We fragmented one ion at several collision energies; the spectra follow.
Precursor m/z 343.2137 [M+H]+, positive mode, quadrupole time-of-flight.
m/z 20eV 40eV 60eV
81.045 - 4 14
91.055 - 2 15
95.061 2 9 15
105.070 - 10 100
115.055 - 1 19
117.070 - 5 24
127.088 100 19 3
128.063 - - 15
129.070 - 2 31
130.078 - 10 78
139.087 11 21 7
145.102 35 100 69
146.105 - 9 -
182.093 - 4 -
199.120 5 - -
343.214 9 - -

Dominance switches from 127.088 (C6H11N2O+) to 105.070 (C8H9+) across the collision energy range.
Fragment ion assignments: 145.102 C11H13+; 139.087 C7H11N2O+; 130.078 C10H10+; 129.070 C10H9+; 128.063 C10H8+; 127.088 C6H11N2O+; 117.070 C9H9+; 115.055 C9H7+. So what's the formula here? C19H26N4O2. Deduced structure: COCCn1cc(CNC(=O)NC2c3cc(C)ccc3CC2C)cn1.
